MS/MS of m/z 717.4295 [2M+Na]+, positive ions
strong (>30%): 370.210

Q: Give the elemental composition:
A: C19H29N3O3
Q: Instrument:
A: Bruker timsTOF Pro 2
Q: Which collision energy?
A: 60 eV
Q: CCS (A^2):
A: 264.2
